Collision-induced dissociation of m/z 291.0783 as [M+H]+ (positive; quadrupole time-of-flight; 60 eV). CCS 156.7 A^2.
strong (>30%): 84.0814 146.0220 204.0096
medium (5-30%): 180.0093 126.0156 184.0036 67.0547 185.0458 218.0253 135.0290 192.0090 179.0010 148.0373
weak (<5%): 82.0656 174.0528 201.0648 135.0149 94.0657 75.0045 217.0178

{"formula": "C12H13F3N2OS", "smiles": "O=C1NCCCCC1Sc1ccc(C(F)(F)F)cn1"}
